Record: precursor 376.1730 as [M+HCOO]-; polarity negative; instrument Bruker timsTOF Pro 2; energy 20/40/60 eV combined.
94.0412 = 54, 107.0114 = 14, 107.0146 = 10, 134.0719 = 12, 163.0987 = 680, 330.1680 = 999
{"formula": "C15H21N7O2", "precursor_ion": "C16H22N7O4-", "fragments": "330.1680 C15H20N7O2-, 163.0987 C8H11N4-, 94.0412 C4H4N3-", "groups": "methoxy, urea, piperazine, pyrazole, pyrimidine", "smiles": "COCCn1cc(NC(=O)N2CCN(c3ncccn3)CC2)cn1"}
